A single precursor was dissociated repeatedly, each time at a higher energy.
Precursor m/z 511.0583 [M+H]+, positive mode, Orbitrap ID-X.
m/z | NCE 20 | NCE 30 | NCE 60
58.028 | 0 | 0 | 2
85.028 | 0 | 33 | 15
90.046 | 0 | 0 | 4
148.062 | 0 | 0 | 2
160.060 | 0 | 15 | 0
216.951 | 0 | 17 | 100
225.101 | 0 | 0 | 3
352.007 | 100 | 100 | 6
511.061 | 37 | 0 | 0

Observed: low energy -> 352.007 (C12H11IN5+) base peak; high energy -> 216.951 (C7H6I+) base peak.
1. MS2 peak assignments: 352.007 C12H11IN5+; 216.951 C7H6I+; 160.060 C6H10NO4+; 85.028 C4H5O2+
2. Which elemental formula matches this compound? C18H19IN6O4
3. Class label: Nucleosides, nucleotides, and analogues / Purine nucleosides
4. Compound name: Ib-meca
5. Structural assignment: OC1C(C(=O)NC)OC(n2cnc3c(NCc4cccc(I)c4)ncnc32)C1O
